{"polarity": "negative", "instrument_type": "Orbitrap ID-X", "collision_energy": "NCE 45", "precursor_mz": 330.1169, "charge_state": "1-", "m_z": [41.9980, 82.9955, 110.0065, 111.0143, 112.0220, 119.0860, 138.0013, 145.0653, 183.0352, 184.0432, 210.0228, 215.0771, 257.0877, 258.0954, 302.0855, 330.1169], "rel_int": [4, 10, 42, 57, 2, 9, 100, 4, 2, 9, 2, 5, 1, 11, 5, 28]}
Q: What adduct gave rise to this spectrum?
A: [M-H]-
Q: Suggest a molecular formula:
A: C18H21NO3S
Q: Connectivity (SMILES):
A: CCOC(=O)c1sc(NC(=O)Cc2ccc(C)c(C)c2)cc1C
